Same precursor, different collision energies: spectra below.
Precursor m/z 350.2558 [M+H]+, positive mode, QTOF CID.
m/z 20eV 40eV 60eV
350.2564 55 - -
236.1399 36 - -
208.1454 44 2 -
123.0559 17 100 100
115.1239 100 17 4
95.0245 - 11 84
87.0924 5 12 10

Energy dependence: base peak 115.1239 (C6H15N2+) at low CE -> 123.0559 (C6H7N2O+) at high CE.
FRAGMENTS	236.1399 C12H18N3O2+; 208.1454 C11H18N3O+; 123.0559 C6H7N2O+; 115.1239 C6H15N2+; 95.0245 C4H3N2O+; 87.0924 C4H11N2+
FORMULA	C18H31N5O2
SMILES	CCn1cc(C(=O)NC(CC(C)C)C(=O)N2CCC(N(C)C)C2)cn1
